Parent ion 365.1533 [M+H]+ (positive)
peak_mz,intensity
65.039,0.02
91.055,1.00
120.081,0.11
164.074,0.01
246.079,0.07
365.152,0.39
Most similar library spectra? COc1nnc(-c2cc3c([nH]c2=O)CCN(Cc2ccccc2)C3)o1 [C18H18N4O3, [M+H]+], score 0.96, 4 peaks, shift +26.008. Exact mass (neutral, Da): 364.1457. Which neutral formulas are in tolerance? C18H24N2O4S (+0.9 ppm), C21H20F4O (+2.7 ppm), C16H27ClFN2O2P (-6.2 ppm), C14H28Cl2F2N2O2 (-9.8 ppm); 90 CHNOPSFCl formulas within 10 ppm. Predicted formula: C18H24N2O4S. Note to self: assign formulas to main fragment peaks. 246.079 C10H16NO4S+; 120.081 C8H10N+; 91.055 C7H7+. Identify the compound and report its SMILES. CC1CCS(=O)(=O)CCN1C(=O)C1CC(=O)N(Cc2ccccc2)C1. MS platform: Bruker timsTOF Pro 2. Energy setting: stepped 20/40/60 eV. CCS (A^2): 182.9.
